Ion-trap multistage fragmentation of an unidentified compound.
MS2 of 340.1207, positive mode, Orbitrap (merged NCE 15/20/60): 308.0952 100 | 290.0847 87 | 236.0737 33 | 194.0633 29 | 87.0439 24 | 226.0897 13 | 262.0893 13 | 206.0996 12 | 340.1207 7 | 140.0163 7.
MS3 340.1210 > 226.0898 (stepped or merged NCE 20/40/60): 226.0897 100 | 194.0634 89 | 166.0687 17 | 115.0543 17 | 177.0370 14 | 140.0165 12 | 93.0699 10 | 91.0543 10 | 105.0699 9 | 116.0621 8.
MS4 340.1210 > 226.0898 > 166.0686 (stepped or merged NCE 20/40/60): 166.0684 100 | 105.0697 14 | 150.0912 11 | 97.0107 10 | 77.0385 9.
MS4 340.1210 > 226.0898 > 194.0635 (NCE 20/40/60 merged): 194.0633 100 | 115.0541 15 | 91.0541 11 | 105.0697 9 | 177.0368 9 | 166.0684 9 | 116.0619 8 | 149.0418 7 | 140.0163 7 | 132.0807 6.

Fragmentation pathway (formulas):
C16H22NO5S+ -(C5H6O3)-> C11H16NO2S+ -(C2H4O2)-> C9H12NS+
C16H22NO5S+ -(C5H6O3)-> C11H16NO2S+ -(CH4O)-> C10H12NOS+
Question: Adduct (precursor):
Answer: [M+H]+
Question: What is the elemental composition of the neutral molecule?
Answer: C16H21NO5S
Question: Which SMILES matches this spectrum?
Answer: COC(=O)c1c(NC(=O)CCCC(=O)O)sc2c1CCCCC2
